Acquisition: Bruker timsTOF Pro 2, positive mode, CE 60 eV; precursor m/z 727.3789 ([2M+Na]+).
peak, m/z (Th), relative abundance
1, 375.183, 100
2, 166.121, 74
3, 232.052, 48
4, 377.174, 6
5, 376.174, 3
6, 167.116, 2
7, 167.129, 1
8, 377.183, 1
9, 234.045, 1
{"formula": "C17H28N4O2S", "smiles": "COCCN(C(=O)Nc1nnc(C2CCCCC2)s1)C1CCCC1", "name": "1-(5-cyclohexyl-1,3,4-thiadiazol-2-yl)-3-cyclopentyl-3-(2-methoxyethyl)urea"}
